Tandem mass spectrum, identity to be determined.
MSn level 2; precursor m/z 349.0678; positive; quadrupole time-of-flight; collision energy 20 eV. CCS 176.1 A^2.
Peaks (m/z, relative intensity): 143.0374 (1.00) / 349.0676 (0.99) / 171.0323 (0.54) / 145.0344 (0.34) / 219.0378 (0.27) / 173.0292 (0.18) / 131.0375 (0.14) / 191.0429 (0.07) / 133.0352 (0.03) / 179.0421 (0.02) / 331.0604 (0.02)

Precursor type [M+H]+; M(neutral) = 349.0678 - 1.0073 = 348.0605 Da.
Elemental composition C13H12ClF3N4O2 (+1.3 ppm, RDBE 8), picked from 124 formulas within 10 ppm.
So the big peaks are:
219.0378 C8H6F3N2O2+, loss of C5H7ClN2
191.0429 C7H6F3N2O+, loss of C6H7ClN2O
171.0323 C7H8ClN2O+, loss of C6H5F3N2O
Spectrum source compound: Cc1nn(CC(=O)Nc2cc(C(F)(F)F)c[nH]c2=O)c(C)c1Cl, C13H12ClF3N4O2.
